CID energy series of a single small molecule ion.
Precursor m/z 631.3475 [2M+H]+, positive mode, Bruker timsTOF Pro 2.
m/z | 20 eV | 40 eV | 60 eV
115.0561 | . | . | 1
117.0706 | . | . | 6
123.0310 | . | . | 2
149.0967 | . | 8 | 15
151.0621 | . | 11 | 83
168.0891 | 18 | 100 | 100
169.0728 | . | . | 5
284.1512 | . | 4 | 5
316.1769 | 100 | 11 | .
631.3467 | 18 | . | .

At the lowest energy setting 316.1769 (C16H22N5O2+) is the base peak; at the highest, 168.0891 (C6H10N5O+) is.
FRAGMENTS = 316.1769 C16H22N5O2+; 168.0891 C6H10N5O+; 151.0621 C6H7N4O+; 149.0967 C10H13O+
FORMULA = C16H21N5O2
SMILES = n12nc(C(=O)NC(C)(COC)c3ccccc3)nc1NCCC2
